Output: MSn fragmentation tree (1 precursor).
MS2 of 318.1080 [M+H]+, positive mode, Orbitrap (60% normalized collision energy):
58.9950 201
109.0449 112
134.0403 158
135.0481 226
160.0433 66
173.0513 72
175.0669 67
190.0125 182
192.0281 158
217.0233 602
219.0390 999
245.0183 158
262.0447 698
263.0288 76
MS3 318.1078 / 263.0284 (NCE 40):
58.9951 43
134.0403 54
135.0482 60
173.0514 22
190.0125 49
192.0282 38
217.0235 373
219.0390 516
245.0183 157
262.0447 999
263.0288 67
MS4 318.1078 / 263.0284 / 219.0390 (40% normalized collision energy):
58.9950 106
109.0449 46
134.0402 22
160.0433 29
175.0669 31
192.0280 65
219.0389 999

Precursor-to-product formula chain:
C16H17FN3OS+, minus CH10FN gives C15H7N2OS+
FORMULA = C16H16FN3OS
SMILES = CC(C)(C)NC(=O)c1csc2nc(-c3ccc(F)cc3)cn12
